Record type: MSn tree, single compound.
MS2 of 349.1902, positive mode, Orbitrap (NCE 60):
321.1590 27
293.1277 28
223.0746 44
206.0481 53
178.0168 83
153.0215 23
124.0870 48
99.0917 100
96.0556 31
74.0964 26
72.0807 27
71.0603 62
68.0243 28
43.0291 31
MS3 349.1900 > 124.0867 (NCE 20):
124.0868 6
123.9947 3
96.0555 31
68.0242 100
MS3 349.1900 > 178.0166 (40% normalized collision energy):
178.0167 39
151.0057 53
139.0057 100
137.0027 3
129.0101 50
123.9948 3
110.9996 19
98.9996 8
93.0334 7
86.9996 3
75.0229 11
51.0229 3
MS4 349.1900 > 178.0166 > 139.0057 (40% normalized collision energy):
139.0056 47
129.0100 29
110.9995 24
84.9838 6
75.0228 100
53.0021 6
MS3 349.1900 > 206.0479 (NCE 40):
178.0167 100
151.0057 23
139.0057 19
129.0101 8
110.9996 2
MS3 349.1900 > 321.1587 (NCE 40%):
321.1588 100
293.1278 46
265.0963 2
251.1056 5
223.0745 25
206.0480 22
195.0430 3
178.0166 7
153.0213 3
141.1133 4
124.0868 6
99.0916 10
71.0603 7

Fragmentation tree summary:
C17H26ClN6+ -(C2H4)-> C15H22ClN6+
- Precursor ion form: [M+H]+
- Based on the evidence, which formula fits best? C17H25ClN6
- 2D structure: c1cc(Nc2nc(N(CC)CC)nc(N(CC)CC)n2)ccc1Cl
